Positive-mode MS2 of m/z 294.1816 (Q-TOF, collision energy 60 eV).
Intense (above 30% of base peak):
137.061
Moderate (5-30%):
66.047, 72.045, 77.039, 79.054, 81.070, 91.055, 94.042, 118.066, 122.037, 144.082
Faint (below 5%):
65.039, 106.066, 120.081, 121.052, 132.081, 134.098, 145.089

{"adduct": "[M+H]+", "candidate_formulas": "C8H23N9OS (-1.0 ppm), C15H23N3O3 (+1.3 ppm), C13H25F2N3S (+2.0 ppm), C10H24ClN7O (+4.2 ppm), C8H20FN9O2 (+6.6 ppm); 13 CHNOPSFCl formulas within 10 ppm", "formula": "C15H23N3O3", "fragments": "137.061 C8H9O2+; 79.054 C6H7+; 72.045 C3H6NO+", "smiles": "CCc1cc(C)c(C(=O)N2CCN(C(=O)N(C)C)CC2)o1", "name": "4-(5-ethyl-3-methylfuran-2-carbonyl)-N,N-dimethylpiperazine-1-carboxamide"}
